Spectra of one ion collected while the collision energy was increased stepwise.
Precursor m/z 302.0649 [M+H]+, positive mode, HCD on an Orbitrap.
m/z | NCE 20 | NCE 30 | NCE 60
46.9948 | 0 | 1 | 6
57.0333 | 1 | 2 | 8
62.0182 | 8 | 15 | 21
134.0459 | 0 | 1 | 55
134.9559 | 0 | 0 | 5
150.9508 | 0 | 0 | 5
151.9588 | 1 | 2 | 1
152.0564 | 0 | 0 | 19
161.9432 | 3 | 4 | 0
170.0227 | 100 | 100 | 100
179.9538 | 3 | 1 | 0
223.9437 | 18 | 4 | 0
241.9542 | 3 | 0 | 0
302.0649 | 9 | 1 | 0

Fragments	170.0227 C5H5ClN5+, 134.0459 C5H4N5+
Formula	C10H12ClN5O4
Class	Nucleosides, nucleotides, and analogues > Purine nucleosides
Np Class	Carbohydrates > Nucleosides
Smiles	C(O)C1OC(n2cnc3c(N)nc(Cl)nc32)C(O)C1O
Name	2-Chloroadenosine
